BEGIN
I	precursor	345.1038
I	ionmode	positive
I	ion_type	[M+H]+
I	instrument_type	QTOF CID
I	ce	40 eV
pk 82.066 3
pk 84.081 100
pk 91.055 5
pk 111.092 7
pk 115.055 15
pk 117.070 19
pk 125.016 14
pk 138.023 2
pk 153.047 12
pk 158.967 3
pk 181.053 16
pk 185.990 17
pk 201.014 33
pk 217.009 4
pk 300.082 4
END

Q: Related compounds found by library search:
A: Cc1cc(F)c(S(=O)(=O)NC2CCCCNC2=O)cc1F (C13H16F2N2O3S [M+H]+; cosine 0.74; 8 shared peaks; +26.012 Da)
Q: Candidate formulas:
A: C15H21ClN2O3S (+1.1 ppm), C12H20Cl2F2N4O (-4.9 ppm), C12H16F4N2O5 (-8.8 ppm); 92 CHNOPSFCl formulas within 10 ppm
Q: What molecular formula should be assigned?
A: C15H21ClN2O3S
Q: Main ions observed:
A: 201.014 C9H10ClOS+; 185.990 C8H7ClOS+; 117.070 C9H9+; 115.055 C9H7+; 84.081 C5H10N+
Q: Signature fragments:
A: 125.016 = chlorobenzyl; 91.055 = benzyl/tropylium
Q: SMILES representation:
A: CC(C)c1ccc(Cl)c(S(=O)(=O)NC2CCCCNC2=O)c1
